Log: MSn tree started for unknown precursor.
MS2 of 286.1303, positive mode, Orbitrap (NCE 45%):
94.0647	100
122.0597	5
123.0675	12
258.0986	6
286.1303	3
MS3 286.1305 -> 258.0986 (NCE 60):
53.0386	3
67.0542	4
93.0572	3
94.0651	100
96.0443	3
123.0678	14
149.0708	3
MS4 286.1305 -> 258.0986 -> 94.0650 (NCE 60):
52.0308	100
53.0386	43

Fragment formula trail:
C14H16N5O2+ -(C2H4)-> C12H12N5O2+ -(C6H4N4O2)-> C6H8N+
1. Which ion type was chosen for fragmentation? [M+H]+
2. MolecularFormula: C14H15N5O2
3. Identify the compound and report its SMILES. CCn1ncc2ncn(Cc3ccn(C)c(=O)c3)c(=O)c21
